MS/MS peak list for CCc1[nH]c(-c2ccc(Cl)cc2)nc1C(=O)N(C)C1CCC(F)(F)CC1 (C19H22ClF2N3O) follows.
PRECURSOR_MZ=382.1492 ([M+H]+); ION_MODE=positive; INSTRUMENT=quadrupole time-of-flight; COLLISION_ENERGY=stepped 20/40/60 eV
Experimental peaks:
m/z 138.0109 (I=6)  m/z 150.0109 (I=3)  m/z 150.1094 (I=4)[C7H14F2N+]  m/z 178.0058 (I=7)  m/z 205.0529 (I=4)[C11H10ClN2+]  m/z 233.0481 (I=100)[C12H10ClN2O+]  m/z 251.0586 (I=5)  m/z 382.1498 (I=16)[C19H23ClF2N3O+]
